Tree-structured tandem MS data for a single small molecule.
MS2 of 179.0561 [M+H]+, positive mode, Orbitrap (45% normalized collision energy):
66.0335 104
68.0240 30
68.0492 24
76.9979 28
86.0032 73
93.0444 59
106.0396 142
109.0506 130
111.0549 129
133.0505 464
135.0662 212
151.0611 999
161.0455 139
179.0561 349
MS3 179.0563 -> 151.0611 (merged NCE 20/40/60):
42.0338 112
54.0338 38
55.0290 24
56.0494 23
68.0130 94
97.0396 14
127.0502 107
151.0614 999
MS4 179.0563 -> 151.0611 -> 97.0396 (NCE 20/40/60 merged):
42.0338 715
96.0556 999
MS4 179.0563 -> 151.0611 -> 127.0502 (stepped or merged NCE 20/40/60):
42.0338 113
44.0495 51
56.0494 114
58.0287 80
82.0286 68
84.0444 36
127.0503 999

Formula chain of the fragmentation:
C7H7N4O2+ -(CO)-> C6H7N4O+ -(C2H2N2)-> C4H5N2O+
Neutral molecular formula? C7H6N4O2. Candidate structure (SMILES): Cc1nc2ncnn2cc1C(=O)O.
